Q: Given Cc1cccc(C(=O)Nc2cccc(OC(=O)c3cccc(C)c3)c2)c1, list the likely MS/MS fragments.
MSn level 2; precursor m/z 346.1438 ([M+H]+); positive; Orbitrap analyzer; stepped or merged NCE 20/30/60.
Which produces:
[346.144, 27] (C22H20NO3+)
[119.049, 100] (C8H7O+)
[109.065, 16] (C7H9O+)
[91.054, 21] (C7H7+)
